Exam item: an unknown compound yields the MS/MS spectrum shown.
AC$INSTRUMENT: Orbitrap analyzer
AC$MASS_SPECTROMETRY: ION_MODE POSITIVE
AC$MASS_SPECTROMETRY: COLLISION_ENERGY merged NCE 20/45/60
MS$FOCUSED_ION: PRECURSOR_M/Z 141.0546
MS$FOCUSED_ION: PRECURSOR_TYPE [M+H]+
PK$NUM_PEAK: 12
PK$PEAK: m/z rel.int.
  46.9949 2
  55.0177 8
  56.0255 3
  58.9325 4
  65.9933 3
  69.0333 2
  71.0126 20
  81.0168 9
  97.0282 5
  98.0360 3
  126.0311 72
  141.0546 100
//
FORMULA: C7H8O3
NAME: Ethyl maltol
SMILES: CCc1occc(=O)c1O
